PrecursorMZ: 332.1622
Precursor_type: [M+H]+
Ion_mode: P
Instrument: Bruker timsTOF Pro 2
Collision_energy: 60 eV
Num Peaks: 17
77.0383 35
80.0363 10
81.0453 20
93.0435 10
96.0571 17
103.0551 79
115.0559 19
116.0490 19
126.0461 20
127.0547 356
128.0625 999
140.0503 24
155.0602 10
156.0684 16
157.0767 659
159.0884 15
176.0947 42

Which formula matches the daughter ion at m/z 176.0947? C8H10N5+
What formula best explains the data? C18H17N7
Notes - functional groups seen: aniline nitrogen, benzene ring, pyrazole
Give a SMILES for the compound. c1cc(-c2ccc(CNc3ccc4nnc(C5CC5)n4n3)cc2)[nH]n1
Which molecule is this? 3-cyclopropyl-N-{[4-(1H-pyrazol-5-yl)phenyl]methyl}-[1,2,4]triazolo[4,3-b]pyridazin-6-amine
